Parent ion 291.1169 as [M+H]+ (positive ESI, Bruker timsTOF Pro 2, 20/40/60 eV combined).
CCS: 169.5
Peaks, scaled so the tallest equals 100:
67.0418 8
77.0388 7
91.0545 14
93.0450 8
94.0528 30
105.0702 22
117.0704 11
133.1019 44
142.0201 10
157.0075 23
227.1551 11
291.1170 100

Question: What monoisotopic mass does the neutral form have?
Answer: 290.1089
Question: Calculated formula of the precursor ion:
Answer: C15H19N2O2S+
Question: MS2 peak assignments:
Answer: 157.0075 C5H5N2O2S+; 133.1019 C10H13+; 117.0704 C9H9+; 94.0528 C5H6N2+; 93.0450 C5H5N2+
Question: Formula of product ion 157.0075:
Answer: C5H5N2O2S+
Question: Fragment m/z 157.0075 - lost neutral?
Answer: C10H14
Question: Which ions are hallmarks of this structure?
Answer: 77.0388 = phenyl
Question: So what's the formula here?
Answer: C15H18N2O2S
Question: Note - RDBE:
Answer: 8
Question: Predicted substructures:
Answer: sulfonamide; benzene ring; pyridine
Question: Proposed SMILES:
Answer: c1(C)cc(C)c(C)c(S(=O)(=O)Nc2ccncc2)c1C
